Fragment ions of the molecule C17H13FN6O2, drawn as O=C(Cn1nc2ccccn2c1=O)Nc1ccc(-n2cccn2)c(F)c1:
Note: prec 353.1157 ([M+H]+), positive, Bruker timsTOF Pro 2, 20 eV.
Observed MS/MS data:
148.0511:100 353.1159:95 178.0784:10 176.0460:8 190.0782:7 259.0624:3 95.0605:3
CCS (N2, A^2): 187.2
